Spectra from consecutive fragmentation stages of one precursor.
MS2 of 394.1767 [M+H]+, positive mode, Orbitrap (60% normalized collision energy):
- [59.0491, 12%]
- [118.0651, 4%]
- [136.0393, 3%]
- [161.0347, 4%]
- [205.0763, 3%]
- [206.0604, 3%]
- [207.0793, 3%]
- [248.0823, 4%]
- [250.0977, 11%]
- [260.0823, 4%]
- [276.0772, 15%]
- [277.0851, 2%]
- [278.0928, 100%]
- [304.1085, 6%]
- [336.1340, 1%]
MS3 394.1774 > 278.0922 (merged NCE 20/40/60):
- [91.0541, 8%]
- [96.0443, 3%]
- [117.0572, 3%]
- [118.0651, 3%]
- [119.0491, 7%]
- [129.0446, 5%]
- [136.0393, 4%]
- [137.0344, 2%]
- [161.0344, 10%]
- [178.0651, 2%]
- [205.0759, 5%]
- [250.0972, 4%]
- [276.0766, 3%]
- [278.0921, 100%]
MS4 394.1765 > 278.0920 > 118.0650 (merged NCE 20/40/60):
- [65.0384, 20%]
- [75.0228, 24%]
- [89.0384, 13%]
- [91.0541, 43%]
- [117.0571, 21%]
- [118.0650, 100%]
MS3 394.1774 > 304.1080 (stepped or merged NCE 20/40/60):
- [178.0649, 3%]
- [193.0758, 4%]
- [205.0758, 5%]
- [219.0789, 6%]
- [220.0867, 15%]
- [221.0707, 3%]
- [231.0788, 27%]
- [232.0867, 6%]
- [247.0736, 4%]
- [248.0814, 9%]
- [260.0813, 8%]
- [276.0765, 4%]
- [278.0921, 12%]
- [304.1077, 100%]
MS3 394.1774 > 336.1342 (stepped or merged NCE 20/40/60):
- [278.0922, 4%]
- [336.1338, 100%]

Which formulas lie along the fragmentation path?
C22H24N3O4+ -(C6H12O2)-> C16H12N3O2+ -(C8H4N2O2)-> C8H8N+
C22H24N3O4+ -(C4H10O2)-> C18H14N3O2+
C22H24N3O4+ -(C3H6O)-> C19H18N3O3+
Provide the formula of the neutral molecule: C22H23N3O4
Write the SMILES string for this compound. C(#C)c1cccc(Nc2ncnc3cc(OCCOC)c(OCCOC)cc23)c1
Compound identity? Erlotinib
